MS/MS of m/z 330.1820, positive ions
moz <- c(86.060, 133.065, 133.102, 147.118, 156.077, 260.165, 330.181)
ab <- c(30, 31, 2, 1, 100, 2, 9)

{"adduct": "[M+H]+", "formula": "C18H23N3O3", "precursor_ion": "C18H24N3O3+", "fragments": "156.077 C6H10N3O2+, 133.065 C9H9O+, 86.060 C4H8NO+", "smiles": "CC(C)c1ccc(CCC(=O)N2CCOCC2c2ncon2)cc1", "name": "1-[3-(1,2,4-oxadiazol-3-yl)morpholin-4-yl]-3-[4-(propan-2-yl)phenyl]propan-1-one", "instrument": "Bruker timsTOF Pro 2", "collision_energy": "20 eV", "ccs": "180.5"}
